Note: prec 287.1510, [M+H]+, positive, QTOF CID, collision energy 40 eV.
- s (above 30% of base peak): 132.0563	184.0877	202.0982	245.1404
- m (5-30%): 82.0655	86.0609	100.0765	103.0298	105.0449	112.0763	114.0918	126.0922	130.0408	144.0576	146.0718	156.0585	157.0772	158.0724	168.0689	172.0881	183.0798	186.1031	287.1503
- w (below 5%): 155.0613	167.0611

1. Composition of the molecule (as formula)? C15H18N4O2
2. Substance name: 2-{4-acetyl-octahydro-2H-pyrido[4,3-b][1,4]oxazin-6-yl}pyridine-3-carbonitrile
3. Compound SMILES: CC(=O)N1CCOC2CCN(c3ncccc3C#N)CC21
